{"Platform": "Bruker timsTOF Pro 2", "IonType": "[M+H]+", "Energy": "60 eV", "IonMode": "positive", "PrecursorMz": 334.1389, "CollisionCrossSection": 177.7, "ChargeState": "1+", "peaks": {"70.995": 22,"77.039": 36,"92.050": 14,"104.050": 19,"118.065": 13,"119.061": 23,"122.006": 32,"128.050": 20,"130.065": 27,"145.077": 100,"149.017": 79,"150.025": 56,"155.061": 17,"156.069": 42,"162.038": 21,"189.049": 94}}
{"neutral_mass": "333.1311", "precursor_ion": "C17H21FN3OS+", "fragments": "122.006 C6H4NS+, 104.050 C7H6N+, 77.039 C6H5+", "diagnostic_ions": "77.039 = phenyl", "formula": "C17H20FN3OS", "rdbe": "9", "groups": "alcohol, tertiary amine, aniline nitrogen, benzene ring, piperidine, thiazole", "smiles": "OCC12CN(Cc3csc(Nc4ccccc4)n3)CC(F)(C1)C2"}
